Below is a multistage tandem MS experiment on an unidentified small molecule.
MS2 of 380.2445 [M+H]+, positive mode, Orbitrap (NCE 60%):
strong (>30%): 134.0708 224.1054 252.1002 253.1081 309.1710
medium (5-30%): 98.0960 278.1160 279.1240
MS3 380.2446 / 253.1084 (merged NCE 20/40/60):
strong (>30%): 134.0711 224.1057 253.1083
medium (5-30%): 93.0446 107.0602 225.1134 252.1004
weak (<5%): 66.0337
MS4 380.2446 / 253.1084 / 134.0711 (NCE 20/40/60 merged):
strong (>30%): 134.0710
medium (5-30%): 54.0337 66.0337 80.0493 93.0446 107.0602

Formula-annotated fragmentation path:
C22H30N5O+, minus C8H17N gives C14H13N4O+
1. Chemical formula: C22H29N5O
2. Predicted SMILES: CCCCOc1ccc(-c2cc3c(N4CCN(CC)CC4)nccn3n2)cc1
3. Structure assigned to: 1-[2-(4-BUTOXYPHENYL)PYRAZOLO[1,5-A]PYRAZIN-4-YL]-4-ETHYLPIPERAZINE
